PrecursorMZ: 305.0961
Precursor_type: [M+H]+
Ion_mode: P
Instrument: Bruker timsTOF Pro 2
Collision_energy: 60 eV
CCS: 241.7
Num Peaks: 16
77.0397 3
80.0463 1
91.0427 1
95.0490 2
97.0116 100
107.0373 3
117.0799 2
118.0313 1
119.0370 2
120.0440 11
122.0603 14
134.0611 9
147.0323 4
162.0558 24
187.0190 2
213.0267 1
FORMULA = C15H16N2O3S
SMILES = c1cc(NC(=O)Cc2cccs2)c(C(=O)NC)cc1OC
